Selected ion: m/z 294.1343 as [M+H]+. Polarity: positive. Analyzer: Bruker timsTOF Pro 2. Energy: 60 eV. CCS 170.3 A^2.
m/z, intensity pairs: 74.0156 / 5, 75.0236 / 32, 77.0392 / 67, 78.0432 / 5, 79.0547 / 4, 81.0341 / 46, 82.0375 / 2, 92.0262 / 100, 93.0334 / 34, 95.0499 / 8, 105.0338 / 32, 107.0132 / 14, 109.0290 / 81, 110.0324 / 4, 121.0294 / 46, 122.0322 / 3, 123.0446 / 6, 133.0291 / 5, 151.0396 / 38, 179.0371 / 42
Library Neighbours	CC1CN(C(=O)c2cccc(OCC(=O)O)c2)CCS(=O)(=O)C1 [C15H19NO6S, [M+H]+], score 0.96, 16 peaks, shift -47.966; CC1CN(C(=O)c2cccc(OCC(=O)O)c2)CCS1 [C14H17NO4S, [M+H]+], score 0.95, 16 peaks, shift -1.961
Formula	C15H19NO5
Name	2-(3-{[(oxan-3-yl)methyl]carbamoyl}phenoxy)acetic acid
Smiles	O=C(O)COc1cccc(C(=O)NCC2CCCOC2)c1
